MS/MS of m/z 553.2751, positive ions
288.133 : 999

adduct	[2M+Na]+
formula	C13H19N3O3
fragments	288.133 C13H19N3NaO3+
rdbe	6
instrument	Bruker timsTOF Pro 2
collision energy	20 eV
ccs	235.3
